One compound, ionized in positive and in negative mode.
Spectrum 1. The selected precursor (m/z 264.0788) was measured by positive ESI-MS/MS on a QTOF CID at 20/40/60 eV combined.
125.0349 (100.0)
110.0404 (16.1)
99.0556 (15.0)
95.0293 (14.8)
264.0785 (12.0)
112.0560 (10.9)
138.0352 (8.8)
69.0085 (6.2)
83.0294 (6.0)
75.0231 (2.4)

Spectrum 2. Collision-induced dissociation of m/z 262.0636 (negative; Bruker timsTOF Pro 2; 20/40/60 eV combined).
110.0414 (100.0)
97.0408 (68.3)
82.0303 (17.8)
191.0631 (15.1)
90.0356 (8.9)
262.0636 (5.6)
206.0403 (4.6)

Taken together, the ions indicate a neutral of 263.0715 from 264.0788 as [M+H]+, 263.0709 from 262.0636 as [M-H]-.
Question: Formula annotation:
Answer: C12H10FN3O3
Question: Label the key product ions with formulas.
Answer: from the [M-H]- precursor, 110.0414 C6H5FN-; 97.0408 C4H5N2O-; 82.0303 C4H4NO-
Question: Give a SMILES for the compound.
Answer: Cc1conc1NC(=O)C(=O)Nc1cccc(F)c1
Question: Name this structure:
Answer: N'-(3-fluorophenyl)-N-(4-methyl-1,2-oxazol-3-yl)ethanediamide
